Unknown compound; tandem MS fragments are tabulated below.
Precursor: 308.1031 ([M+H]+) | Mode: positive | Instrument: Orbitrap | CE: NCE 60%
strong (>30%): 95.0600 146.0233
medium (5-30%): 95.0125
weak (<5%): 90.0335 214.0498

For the [M+H]+ case the neutral comes to 308.1031 - 1.0073 = 307.0958 Da.
Mass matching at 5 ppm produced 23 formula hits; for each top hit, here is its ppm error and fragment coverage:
C17H13N3O3 +0.4 ppm, 100%
C9H17N5O5S +2.6 ppm, 100%
C12H14ClN7O +3.2 ppm, 100%
C14H14FN3O4 -3.3 ppm, 100%
C11H14N7O2P +3.8 ppm, 100%
Equal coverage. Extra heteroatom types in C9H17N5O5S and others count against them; C17H13N3O3 stands (+0.4 ppm, RDBE 13).
Explained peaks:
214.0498 C12H8NO3+, loss of C5H6N2
146.0233 C8H4NO2+, loss of C9H10N2O
95.0600 C5H7N2+, loss of C12H7NO3
95.0125 C5H3O2+, loss of C12H11N3O
This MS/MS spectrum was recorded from O=C(Nc1ccccc1C(=O)Nc1ccncc1)c1ccco1, which has the formula C17H13N3O3.
